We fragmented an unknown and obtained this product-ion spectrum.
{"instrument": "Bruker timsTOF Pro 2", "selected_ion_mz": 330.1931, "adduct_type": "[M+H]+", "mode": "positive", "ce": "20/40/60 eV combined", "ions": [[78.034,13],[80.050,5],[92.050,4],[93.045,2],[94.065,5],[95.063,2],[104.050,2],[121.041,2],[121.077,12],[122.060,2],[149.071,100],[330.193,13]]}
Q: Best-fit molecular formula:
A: C17H23N5O2
Q: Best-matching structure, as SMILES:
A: Cc1cc(CN2CCN(C(=O)c3cccnc3N(C)C)CC2)on1
Q: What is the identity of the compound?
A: N,N-dimethyl-3-{4-[(3-methyl-1,2-oxazol-5-yl)methyl]piperazine-1-carbonyl}pyridin-2-amine
